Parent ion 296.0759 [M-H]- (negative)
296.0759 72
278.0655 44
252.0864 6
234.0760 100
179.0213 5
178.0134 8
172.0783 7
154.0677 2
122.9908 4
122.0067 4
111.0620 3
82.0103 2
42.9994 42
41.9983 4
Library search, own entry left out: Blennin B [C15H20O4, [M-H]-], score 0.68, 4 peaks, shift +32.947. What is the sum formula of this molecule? C12H16BNO5S. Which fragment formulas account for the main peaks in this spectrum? 278.0655 C12H13BNO4S-; 252.0864 C11H15BNO3S-; 234.0760 C11H13BNO2S-; 179.0213 C7H6BNO2S-; 178.0134 C7H5BNO2S-; 172.0783 C6H11BNO4-; 122.9908 C6H3OS-; 42.9994 BO2-. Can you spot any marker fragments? 41.9983 = cyanate. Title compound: Vaborbactam. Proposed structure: O=C(O)CC1CCC(NC(=O)Cc2cccs2)B(O)O1. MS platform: Orbitrap ID-X. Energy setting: stepped or merged NCE 20/30/60.
